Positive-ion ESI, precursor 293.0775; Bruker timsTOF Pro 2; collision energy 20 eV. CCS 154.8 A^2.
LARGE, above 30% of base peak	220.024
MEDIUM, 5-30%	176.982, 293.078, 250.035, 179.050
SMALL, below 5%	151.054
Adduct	[M+H]+
Neutral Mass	292.0693
Precursor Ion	C11H15F2N2O3S+
Fragments	250.035 C9H10F2NO3S+, 220.024 C8H8F2NO2S+, 176.982 C6H3F2O2S+, 151.054 C4H11N2O2S+
Formula	C11H14F2N2O3S
Rdbe	5
Groups	amide, sulfonamide, benzene ring, aryl fluoride
Smiles	CN(C)C(=O)CN(C)S(=O)(=O)c1c(F)cccc1F
Name	N,N-dimethyl-2-(N-methyl-2,6-difluorobenzenesulfonamido)acetamide
